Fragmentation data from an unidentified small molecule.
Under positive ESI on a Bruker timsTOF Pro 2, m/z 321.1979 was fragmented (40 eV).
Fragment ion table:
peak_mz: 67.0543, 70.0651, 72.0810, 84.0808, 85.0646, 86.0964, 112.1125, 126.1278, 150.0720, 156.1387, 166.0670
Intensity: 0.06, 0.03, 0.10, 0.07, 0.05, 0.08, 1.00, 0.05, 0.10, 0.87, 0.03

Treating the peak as [M+H]+ leaves a neutral of 321.1979 - 1.0073 = 320.1906 Da.
Formula: C18H25FN2O2, +1.9 ppm, RDBE 7 (one of 18 candidates at 10 ppm).
How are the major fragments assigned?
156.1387 C9H18NO+, loss of C9H8FNO
150.0720 C9H9FN+, loss of C9H17NO2
112.1125 C7H14N+, loss of C11H12FNO2
86.0964 C5H12N+, loss of C13H14FNO2
72.0810 C4H10N+, loss of C14H16FNO2; valine immonium
Give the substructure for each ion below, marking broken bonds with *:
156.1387 *C(NC1CCOCC1)C(C)C
72.0810 *NC(*)C(C)C
Correct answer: CC(C)C(NC1CCOCC1)C(=O)N1CCc2ccc(F)cc21 with formula C18H25FN2O2
Stereochemistry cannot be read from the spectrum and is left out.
